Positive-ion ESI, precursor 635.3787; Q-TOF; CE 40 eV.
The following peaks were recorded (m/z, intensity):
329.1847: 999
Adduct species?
[2M+Na]+
Best-fit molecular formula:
C17H26N2O3
What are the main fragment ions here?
329.1847 C17H26N2NaO3+
